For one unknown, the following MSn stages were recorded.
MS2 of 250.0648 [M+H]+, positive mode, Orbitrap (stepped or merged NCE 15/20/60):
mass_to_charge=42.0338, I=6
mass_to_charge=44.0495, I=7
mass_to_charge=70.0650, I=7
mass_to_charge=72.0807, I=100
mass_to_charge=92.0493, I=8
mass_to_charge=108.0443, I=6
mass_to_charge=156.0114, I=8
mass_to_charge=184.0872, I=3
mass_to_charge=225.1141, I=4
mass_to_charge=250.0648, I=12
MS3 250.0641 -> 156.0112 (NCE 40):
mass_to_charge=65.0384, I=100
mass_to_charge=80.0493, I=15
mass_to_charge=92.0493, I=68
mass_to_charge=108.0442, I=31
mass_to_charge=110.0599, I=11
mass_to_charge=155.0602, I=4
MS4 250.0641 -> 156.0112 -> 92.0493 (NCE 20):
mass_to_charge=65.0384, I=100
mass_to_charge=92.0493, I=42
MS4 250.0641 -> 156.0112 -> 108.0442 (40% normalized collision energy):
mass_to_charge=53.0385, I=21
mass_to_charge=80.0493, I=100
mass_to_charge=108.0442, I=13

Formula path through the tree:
C11H12N3O2S+ -(C5H6N2)-> C6H6NO2S+ -(O2S)-> C6H6N+
C11H12N3O2S+ -(C5H6N2)-> C6H6NO2S+ -(OS)-> C6H6NO+
Formula	C11H11N3O2S
Class	Benzenoids > Benzene and substituted derivatives > Benzenesulfonamides
Smiles	Nc1ccc(S(=O)(=O)Nc2ccccn2)cc1
Name	sulfapyridine
